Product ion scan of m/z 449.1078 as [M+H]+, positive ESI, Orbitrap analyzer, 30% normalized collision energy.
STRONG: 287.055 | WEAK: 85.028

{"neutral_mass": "448.1006", "formula": "C21H20O11", "class": "Phenylpropanoids and polyketides > Flavonoids > Flavonoid glycosides", "np_class": "Shikimates and Phenylpropanoids / Flavonoids / Flavonols", "groups": "phenol; alcohol; glycoside; benzene ring", "smiles": "O=c1c(OC2OC(CO)C(O)C(O)C2O)c(-c2ccc(O)cc2)oc2cc(O)cc(O)c12", "reported_from": "Camellia sinensis, Phaseolus vulgaris, Ginkgo biloba, among others"}
